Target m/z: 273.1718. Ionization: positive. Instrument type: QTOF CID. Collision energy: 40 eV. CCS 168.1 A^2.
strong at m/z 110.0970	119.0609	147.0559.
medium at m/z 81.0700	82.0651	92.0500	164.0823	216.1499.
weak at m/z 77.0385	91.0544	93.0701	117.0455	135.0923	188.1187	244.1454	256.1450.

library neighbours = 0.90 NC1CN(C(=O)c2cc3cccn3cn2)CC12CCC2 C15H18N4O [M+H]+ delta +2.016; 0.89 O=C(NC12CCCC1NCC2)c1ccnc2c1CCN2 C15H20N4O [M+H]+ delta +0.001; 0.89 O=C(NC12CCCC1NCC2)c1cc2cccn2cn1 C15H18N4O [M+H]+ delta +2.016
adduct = [M+H]+
neutral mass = 272.1637
candidate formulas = C7H22ClFN8 (+1.9 ppm), C15H20N4O (+3.0 ppm), C13H25N2O2P (-3.1 ppm), C10H20F4N4 (+7.8 ppm), C12H24N4OS (-9.4 ppm); 11 CHNOPSFCl formulas within 10 ppm
formula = C15H20N4O
fragments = 216.1499 C13H18N3+; 164.0823 C8H10N3O+; 147.0559 C8H7N2O+; 119.0609 C7H7N2+; 110.0970 C7H12N+; 92.0500 C6H6N+; 82.0651 C5H8N+; 81.0700 C6H9+
smiles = O=C(NC1CCNC12CCC2)c1ccnc2c1CCN2
